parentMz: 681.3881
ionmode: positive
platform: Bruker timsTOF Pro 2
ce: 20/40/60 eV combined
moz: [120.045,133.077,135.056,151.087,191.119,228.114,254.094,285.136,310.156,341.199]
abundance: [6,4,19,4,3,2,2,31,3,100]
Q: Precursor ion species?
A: [2M+H]+
Q: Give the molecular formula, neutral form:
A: C19H24N4O2
Q: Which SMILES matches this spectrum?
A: CNC(=O)c1ccc(NC(=O)c2cc(C3CC3)n(C(C)(C)C)n2)cc1
